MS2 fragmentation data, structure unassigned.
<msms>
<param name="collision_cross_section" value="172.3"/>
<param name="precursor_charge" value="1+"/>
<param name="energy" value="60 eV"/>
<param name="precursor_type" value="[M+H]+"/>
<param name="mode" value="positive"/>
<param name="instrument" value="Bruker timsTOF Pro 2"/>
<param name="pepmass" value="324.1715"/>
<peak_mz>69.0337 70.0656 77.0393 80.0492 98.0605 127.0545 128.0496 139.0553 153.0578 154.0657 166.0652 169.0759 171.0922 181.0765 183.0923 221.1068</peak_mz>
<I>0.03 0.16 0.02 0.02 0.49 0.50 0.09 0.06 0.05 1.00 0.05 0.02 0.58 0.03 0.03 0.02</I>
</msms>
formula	C19H21N3O2
groups	amide; benzene ring; pyridine; pyrrolidine
smiles	CCC(=O)N1CCC(C(=O)Nc2ncccc2-c2ccccc2)C1
